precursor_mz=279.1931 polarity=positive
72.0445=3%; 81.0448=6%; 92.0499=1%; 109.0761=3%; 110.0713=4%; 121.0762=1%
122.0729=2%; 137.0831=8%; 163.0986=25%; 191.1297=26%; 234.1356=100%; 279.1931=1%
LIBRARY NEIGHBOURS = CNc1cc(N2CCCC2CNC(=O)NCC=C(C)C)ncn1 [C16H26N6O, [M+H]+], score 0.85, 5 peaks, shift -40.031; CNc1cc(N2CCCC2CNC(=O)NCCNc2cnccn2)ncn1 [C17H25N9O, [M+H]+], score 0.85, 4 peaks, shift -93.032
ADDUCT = [M+H]+
CANDIDATE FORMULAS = C15H25F3O (+0.3 ppm), C13H22N6O (+1.1 ppm), C13H30N2S2 (+2.8 ppm), C18H24F2 (+4.4 ppm), C15H28F2S (-7.7 ppm); 11 CHNOPSFCl formulas within 10 ppm
FORMULA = C13H22N6O
PRECURSOR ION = C13H23N6O+
SMILES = Cc1nnc(N2CCCC(NC(=O)N(C)C)C2)nc1C
INSTRUMENT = Bruker timsTOF Pro 2
COLLISION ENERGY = 20/40/60 eV combined
CCS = 163.8
